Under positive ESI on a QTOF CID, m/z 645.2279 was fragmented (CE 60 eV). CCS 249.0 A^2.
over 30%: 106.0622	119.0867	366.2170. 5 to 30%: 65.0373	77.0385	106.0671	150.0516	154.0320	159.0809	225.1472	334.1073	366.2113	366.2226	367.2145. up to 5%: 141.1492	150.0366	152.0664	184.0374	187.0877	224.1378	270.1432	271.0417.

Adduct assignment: [2M+Na]+. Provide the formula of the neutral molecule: C15H21NO4S. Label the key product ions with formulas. 154.0320 C7H8NOS+, 152.0664 C6H11NNaO2+, 150.0516 C6H9NNaO2+, 150.0366 C8H8NS+, 119.0867 C9H11+, 106.0671 C4H12NS+, 106.0622 C5H9NNa+, 77.0385 C6H5+. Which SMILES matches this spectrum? CCc1ccc(CS(=O)(=O)N2C(C)CCC2C(=O)O)cc1.
